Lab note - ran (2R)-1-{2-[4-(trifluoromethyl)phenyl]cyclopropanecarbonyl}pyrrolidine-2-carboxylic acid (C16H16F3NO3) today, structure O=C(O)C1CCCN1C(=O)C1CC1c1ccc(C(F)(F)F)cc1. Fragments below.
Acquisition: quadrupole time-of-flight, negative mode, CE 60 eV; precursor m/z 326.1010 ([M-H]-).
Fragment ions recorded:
80.051=15 <C5H6N->, 114.056=41 <C5H8NO2->, 125.039=24 <C10H5->, 145.027=100 <C7H4F3->, 145.044=17, 145.049=16, 151.020=10, 151.036=19 <C9H5F2->, 153.035=11 <C11H5O->, 163.036=56 <C10H5F2->, 173.042=12, 183.015=9, 191.030=26, 198.027=12, 211.038=72 <C11H6F3O->, 220.078=14
CCS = 180.8
